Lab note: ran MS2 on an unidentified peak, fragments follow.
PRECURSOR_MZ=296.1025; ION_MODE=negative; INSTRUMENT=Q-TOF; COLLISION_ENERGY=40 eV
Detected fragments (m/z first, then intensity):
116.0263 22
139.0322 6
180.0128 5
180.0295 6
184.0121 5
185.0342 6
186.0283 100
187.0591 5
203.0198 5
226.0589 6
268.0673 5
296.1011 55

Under [M-H]-, neutral M equals 296.1025 + 1.0073 = 297.1098 Da.
Of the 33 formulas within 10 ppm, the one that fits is C14H14F3N3O (+3.0 ppm, RDBE 8).
Fragments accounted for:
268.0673 C12H9F3N3O-, loss of ethylene (C2H4)
226.0589 C10H7F3N3-, loss of C4H6O
186.0283 C7H3F3N3-, loss of C7H10O
185.0342 C8H4F3N2-, loss of C6H9NO
184.0121 C7HF3N3-, loss of C7H12O
Structural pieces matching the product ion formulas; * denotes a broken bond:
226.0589 *CCC(*)Nc1nc(C(F)(F)F)ccc1C#N
186.0283 *Nc1nc(C(F)(F)F)ccc1C#N
184.0121 *Nc1nc(C(F)(F)F)ccc1C#N
Solution: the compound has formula C14H14F3N3O and SMILES C(#N)c1ccc(C(F)(F)F)nc1NC1CCOC1C1CC1.
